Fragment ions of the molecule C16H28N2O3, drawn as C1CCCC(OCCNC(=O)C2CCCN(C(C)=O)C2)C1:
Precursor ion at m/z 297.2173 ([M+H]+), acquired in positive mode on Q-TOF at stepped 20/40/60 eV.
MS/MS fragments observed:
Dominant (30-100%): 215.1400 / 197.1293 / 112.0762 / 84.0809
Intermediate (5-30%): 297.2179 / 154.0869 / 138.0919 / 126.0919
Minor (0-5%): 173.1281 / 172.0984 / 155.1185 / 111.0923 / 94.0654 / 83.0858 / 69.0702
CCS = 173.5
